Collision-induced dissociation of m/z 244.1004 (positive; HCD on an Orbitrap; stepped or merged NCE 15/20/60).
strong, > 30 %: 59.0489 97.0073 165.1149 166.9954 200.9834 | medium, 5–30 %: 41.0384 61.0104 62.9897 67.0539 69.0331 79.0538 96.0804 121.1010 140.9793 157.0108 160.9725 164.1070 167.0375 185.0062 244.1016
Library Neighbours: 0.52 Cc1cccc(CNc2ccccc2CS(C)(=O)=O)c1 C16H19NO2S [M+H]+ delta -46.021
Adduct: [M+H-H2O]+
Neutral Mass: 261.1035
Candidate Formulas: C11H19NO4S (+0.8 ppm), C10H17FN3O2P (-2.1 ppm), C8H17F2NO6 (+5.0 ppm); 9 CHNOPSFCl formulas within 5 ppm
Formula: C11H19NO4S
Smiles: CC(C)(C(=O)N1CC(O)(C2CC2)C1)S(C)(=O)=O
